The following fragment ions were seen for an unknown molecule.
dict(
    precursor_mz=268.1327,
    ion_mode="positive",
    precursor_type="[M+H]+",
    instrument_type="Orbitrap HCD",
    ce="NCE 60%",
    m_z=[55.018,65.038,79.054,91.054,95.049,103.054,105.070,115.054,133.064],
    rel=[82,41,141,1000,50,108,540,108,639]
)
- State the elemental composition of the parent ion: C17H18NO2+
- Determine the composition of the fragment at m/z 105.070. C8H9+
- Do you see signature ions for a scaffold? 91.054 = benzyl/tropylium
- Candidate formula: C17H17NO2
- Assigned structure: c1ccc2c(c1)CCOC2C(=O)NCc1ccccc1
